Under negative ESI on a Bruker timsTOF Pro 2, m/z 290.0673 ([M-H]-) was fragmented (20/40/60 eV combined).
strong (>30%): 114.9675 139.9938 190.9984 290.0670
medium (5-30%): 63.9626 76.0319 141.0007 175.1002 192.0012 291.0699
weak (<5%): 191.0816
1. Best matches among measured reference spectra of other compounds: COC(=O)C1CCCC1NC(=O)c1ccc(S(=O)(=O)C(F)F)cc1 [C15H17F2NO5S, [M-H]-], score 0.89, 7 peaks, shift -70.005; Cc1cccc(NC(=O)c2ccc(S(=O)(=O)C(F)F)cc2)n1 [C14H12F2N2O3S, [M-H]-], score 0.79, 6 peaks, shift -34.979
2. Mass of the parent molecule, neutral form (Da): 291.0741
3. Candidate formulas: C12H15F2NO3S (+1.7 ppm), C9H14ClF4N3O (-5.4 ppm), C8H15F2NO8 (-6.9 ppm), C7H18FN3O4S2 (+7.9 ppm); 41 CHNOPSFCl formulas within 10 ppm
4. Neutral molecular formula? C12H15F2NO3S
5. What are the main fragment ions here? 190.9984 C7H5F2O2S-, 175.1002 C11H13NO-, 139.9938 C6H4O2S-, 114.9675 CHF2O2S-, 76.0319 C6H4-
6. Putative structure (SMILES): CC(C)(C)NC(=O)c1ccc(S(=O)(=O)C(F)F)cc1
